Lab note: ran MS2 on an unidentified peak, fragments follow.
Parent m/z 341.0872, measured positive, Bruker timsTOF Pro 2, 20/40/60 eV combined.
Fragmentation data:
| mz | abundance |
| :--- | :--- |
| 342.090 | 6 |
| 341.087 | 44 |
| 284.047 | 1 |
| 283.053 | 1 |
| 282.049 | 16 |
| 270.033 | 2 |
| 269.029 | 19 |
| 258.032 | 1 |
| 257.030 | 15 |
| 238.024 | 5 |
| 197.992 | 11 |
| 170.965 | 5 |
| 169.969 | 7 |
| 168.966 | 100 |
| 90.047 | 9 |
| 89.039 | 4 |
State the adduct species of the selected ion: [M+H]+. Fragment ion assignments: 282.049 C13H17BrNO+; 269.029 C11H14BrN2O+; 168.966 C7H6Br+. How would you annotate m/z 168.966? C7H6Br+. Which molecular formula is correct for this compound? C15H21BrN2O2. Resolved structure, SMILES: CNC(=O)CN(Cc1cccc(Br)c1)C1CCOCC1.
